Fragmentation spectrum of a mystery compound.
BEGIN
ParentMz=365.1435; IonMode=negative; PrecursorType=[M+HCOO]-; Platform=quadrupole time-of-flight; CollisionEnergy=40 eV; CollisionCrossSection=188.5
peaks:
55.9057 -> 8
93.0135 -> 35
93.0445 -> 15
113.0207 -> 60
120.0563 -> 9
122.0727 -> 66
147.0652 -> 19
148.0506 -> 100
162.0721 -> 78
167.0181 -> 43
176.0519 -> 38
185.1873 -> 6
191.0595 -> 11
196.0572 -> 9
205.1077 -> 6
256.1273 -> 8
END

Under [M+HCOO]-, neutral M equals 365.1435 - 44.9982 = 320.1453 Da.
My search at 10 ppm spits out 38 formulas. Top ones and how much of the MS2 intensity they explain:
C16H18F2N4O +1.3 ppm, 97%
C16H21FN4S -5.6 ppm, 97%
C9H15F3N10 +6.2 ppm, 97%
C16H23F3OS +9.8 ppm, 91%
Product-ion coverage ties C16H18F2N4O with C9H15F3N10; formula assigned as C16H18F2N4O (+1.3 ppm, RDBE 9).
MS2 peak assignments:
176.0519 C10H7FNO-, loss of C7H12FN3O2
162.0721 C10H9FN-, loss of C7H10FN3O3
148.0506 C7H6N3O-, loss of C10H13F2NO2
122.0727 C6H8N3-, loss of C11H11F2NO3
113.0207 C6H3F2-, loss of C11H16N4O3
93.0445 C5H5N2-, loss of C12H14F2N2O3
93.0135 C6H2F-, loss of C11H17FN4O3
Give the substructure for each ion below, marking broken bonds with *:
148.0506 *C(=O)NCc1ccnc(C)n1
122.0727 *NCc1ccnc(C)n1
113.0207 *c1cc(F)ccc1F
93.0445 *c1ccnc(C)n1
ID: CCC(NC(=O)NCc1ccnc(C)n1)c1cc(F)ccc1F  FORMULA: C16H18F2N4O
